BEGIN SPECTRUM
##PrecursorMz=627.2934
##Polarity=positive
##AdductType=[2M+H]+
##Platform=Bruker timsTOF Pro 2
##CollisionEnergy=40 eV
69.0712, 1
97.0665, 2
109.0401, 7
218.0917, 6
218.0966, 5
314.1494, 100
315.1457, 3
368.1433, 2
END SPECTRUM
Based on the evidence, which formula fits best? C17H19N3O3. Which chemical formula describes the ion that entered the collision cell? C34H39N6O6+. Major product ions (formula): 314.1494 C17H20N3O3+; 218.0917 C11H12N3O2+; 109.0401 C5H5N2O+. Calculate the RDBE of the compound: 10. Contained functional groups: ester, amide, benzene ring, pyrazole. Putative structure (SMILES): Cn1cc(C(=O)Nc2ccc(OC(=O)C3CCCC3)cc2)cn1.
